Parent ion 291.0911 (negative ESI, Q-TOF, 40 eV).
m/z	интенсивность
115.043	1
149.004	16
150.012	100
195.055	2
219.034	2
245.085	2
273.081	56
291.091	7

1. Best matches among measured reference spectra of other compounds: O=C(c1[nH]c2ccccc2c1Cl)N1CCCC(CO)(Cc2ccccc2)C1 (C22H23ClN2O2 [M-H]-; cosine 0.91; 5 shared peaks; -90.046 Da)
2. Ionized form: [M-H]-
3. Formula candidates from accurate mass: C11H18FN2O4P (-1.5 ppm), C15H17ClN2O2 (+1.8 ppm), C7H15F3N4O5 (-3.7 ppm), C11H10F2N8 (-4.4 ppm), C9H17F4N2O2P (+6.8 ppm); 42 CHNOPSFCl formulas within 10 ppm
4. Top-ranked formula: C15H17ClN2O2
5. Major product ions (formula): 273.081 C15H14ClN2O-; 150.012 C8H5ClN-; 149.004 C8H4ClN-
6. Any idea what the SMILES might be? C1CC(C)N(C(=O)c2[nH]c3ccccc3c2Cl)CC1O
7. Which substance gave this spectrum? rac-(3R,6R)-1-(3-chloro-1H-indole-2-carbonyl)-6-methylpiperidin-3-ol
